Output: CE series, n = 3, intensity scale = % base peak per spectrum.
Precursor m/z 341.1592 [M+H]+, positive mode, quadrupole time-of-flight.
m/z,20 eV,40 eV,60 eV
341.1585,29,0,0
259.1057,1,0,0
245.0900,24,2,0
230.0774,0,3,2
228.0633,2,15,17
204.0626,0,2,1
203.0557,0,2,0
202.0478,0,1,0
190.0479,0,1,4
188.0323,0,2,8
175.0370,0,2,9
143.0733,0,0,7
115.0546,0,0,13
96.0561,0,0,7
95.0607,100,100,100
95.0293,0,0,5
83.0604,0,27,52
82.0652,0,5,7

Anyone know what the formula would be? C16H19F3N4O
2D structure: c1c(OC(F)(F)F)cccc1N1CCC(NCc2ccnn2C)C1
